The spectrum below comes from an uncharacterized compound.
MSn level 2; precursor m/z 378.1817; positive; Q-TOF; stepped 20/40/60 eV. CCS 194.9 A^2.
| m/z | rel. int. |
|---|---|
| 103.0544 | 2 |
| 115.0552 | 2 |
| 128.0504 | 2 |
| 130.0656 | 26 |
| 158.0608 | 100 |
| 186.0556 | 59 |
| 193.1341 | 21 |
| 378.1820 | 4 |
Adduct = [M+H]+
Formula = C22H23N3O3
Smiles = Cc1c(NC(=O)Cc2cc3ccccc3[nH]c2=O)cccc1N1CCOCC1
Name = N-[2-methyl-3-(morpholin-4-yl)phenyl]-2-(2-oxo-1,2-dihydroquinolin-3-yl)acetamide
